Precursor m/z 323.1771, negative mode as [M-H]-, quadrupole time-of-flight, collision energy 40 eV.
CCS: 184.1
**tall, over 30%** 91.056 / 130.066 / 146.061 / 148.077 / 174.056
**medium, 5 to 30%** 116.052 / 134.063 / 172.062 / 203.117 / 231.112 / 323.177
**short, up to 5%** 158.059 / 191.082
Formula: C20H24N2O2
Smiles: Cc1cccc(C(=O)NCC(=O)NC(C)CCc2ccccc2)c1
